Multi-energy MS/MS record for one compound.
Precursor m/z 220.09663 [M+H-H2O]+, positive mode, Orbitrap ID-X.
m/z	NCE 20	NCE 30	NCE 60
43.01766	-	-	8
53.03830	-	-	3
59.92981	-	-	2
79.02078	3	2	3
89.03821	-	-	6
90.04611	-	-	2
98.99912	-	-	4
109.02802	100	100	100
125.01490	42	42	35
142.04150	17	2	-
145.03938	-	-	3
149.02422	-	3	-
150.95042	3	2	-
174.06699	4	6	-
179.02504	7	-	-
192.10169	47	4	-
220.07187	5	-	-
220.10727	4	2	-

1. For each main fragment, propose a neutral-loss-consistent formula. 192.10169 C11H14NO2+, 109.02802 C6H5O2+
2. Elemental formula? C12H15NO4
3. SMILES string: Cc1occc1C(=O)NC1(C(=O)O)CCCC1
